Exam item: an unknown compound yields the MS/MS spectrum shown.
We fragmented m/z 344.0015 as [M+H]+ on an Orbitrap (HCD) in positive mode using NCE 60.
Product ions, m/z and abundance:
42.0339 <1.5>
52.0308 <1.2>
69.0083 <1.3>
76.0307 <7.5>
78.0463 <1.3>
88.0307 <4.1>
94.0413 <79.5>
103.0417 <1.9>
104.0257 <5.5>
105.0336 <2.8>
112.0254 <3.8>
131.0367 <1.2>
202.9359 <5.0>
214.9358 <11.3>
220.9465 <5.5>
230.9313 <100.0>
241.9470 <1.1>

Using [M+H]+, the arithmetic 344.0015 - 1.0073 gives 342.9942 Da for M.
The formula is C10H10IN5O (+3.5 ppm, RDBE 8).
Fragment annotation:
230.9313 C7H4IO+, loss of C3H7N5
214.9358 C7H4I+, loss of C3H7N5O
202.9359 C6H4I+, loss of C4H7N5O
112.0254 C2H2N5O+, loss of C8H9I
104.0257 C7H4O+, loss of C3H7IN5
88.0307 C7H4+, loss of C3H7IN5O
76.0307 C6H4+, loss of C4H7IN5O
The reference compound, CCn1nnc(NC(=O)c2ccccc2I)n1, has the formula C10H10IN5O.
